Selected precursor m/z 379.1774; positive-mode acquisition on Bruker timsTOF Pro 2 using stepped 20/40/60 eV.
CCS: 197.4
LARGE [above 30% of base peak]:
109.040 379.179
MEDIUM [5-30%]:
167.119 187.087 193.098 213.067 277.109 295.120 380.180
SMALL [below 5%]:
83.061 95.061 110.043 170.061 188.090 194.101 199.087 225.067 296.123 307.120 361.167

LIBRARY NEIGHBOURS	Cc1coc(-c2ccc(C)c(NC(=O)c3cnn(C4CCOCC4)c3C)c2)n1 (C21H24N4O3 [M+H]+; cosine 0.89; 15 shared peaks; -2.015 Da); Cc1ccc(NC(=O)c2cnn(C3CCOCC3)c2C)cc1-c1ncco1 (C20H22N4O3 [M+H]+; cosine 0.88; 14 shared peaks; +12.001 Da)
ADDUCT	[M+H]+
NEUTRAL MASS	378.1692
CANDIDATE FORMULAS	C21H22N4O3 (+2.5 ppm), C17H30O7S (-2.9 ppm), C16H30F4OS2 (+7.1 ppm), C14H27FN6OS2 (+7.8 ppm), C9H19F5N10O (+10.0 ppm); 85 CHNOPSFCl formulas within 10 ppm
FORMULA	C21H22N4O3
PRECURSOR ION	C21H23N4O3+
GROUPS	amide, benzene ring, pyridine, pyrazole
NAME	5-methyl-1-(oxan-4-yl)-N-[3-(pyridin-2-yloxy)phenyl]-1H-pyrazole-4-carboxamide
SMILES	Cc1c(C(=O)Nc2cccc(Oc3ccccn3)c2)cnn1C1CCOCC1
